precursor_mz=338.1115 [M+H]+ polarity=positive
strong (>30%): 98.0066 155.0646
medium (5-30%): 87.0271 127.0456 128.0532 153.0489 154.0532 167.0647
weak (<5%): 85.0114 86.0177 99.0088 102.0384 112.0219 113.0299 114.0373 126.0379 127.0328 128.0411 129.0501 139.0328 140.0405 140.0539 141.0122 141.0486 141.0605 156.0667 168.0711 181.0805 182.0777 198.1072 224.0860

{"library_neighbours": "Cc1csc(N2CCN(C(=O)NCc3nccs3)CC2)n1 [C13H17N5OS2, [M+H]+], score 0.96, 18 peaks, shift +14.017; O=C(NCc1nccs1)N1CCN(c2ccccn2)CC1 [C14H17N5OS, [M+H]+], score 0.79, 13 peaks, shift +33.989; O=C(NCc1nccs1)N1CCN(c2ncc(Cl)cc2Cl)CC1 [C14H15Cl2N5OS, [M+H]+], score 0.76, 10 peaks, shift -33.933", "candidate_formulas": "C14H19N5OS2 (+3.3 ppm), C11H15ClF3N7 (+3.8 ppm), C8H19ClF3N7S (-6.2 ppm), C12H21Cl2N5O2 (-8.9 ppm); 74 CHNOPSFCl formulas within 10 ppm", "formula": "C14H19N5OS2", "groups": "urea, piperazine, thiazole", "smiles": "Cc1nc(N2CCN(C(=O)NCc3nccs3)CC2)sc1C", "name": "4-(4,5-dimethyl-1,3-thiazol-2-yl)-N-[(1,3-thiazol-2-yl)methyl]piperazine-1-carboxamide", "instrument": "Bruker timsTOF Pro 2", "collision_energy": "60 eV", "ccs": "168.1"}
